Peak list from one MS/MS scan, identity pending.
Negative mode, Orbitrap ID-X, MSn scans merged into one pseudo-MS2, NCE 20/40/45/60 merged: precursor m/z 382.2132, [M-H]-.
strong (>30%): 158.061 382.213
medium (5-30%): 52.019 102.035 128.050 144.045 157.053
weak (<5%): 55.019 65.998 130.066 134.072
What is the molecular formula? C22H29N3O3
Elucidated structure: O=C(Cn1ccc(=O)c2ccccc21)NCC1(N2CCOCC2)CCCCC1
